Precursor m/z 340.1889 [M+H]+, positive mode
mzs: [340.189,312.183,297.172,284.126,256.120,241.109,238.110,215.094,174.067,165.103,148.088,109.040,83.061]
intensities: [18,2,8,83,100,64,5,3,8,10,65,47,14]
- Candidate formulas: C17H21N7O (+2.6 ppm), C13H26FN3O6 (+3.1 ppm), C16H31ClFNOS (+5.1 ppm), C12H21F4N7 (+6.4 ppm); 33 CHNOPSFCl formulas within 10 ppm
- Based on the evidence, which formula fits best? C17H21N7O
- What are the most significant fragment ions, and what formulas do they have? 284.126 C13H14N7O+; 165.103 C9H13N2O+; 148.088 C8H10N3+; 109.040 C5H5N2O+; 83.061 C4H7N2+
- Which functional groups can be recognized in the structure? amide; benzene ring; pyrazole
- Candidate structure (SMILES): Cc1nn(C(C)(C)C)cc1C(=O)Nc1cccc(-n2nnnc2C)c1
- Which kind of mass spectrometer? Bruker timsTOF Pro 2
- Collision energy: 20 eV
- CCS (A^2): 181.2
